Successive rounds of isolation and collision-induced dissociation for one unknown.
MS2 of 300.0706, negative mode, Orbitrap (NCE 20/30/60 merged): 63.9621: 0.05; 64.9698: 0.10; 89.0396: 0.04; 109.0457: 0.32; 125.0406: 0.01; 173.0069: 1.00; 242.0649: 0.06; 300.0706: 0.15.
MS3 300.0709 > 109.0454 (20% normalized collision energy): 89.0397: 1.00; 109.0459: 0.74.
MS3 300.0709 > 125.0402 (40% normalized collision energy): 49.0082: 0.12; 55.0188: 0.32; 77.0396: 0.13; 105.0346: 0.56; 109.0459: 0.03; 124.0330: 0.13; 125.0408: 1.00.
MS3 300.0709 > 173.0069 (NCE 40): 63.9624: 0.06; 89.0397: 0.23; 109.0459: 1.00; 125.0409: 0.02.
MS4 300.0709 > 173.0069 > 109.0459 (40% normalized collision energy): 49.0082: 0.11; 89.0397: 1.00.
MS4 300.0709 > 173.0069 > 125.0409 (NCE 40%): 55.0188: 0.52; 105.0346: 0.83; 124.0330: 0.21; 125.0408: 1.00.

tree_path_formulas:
C13H15FNO4S- -(C6H9NO4S)-> C7H6F-
ADDUCT	[M-H]-
FORMULA	C13H16FNO4S
SMILES	Cc1ccc(F)cc1S(=O)(=O)N(CC(=O)O)CC1CC1
